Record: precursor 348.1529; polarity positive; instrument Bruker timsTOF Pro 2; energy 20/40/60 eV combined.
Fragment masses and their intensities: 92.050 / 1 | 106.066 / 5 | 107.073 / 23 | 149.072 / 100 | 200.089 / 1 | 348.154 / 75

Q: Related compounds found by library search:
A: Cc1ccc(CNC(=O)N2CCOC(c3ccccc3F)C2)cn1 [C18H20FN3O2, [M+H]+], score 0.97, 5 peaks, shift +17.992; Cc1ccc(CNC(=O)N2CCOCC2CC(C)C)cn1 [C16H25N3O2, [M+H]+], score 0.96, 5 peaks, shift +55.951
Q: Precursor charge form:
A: [M+H]+
Q: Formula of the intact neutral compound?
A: C18H19F2N3O2
Q: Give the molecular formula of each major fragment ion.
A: 107.073 C7H9N+, 106.066 C7H8N+
Q: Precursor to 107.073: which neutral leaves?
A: C11H11F2N2O2
Q: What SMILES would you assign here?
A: Cc1ccc(CNC(=O)N2CCOC(c3ccc(F)c(F)c3)C2)cn1
